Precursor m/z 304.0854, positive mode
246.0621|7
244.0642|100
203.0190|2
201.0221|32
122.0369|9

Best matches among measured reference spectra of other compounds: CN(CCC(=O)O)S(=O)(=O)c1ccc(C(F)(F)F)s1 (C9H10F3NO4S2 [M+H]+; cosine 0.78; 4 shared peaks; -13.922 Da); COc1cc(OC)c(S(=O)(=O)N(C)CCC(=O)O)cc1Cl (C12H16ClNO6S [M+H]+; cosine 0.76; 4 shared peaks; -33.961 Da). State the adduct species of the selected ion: [M+H]+. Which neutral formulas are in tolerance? C11H15FN3O4P (-1.0 ppm), C12H17NO6S (+1.5 ppm), C14H14N3O3P (+2.8 ppm), C13H10FN5O3 (+4.5 ppm); 50 CHNOPSFCl formulas within 10 ppm. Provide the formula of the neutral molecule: C12H17NO6S. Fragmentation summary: 244.0642 C10H14NO4S+; 201.0221 C8H9O4S+; 122.0369 C7H6O2+. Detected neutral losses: C2H4O2 (acetic acid) to 244.0642. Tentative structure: c1(OC)cccc(S(=O)(=O)N(C)CCC(=O)O)c1OC. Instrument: Bruker timsTOF Pro 2. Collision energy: 20 eV. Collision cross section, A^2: 158.2.
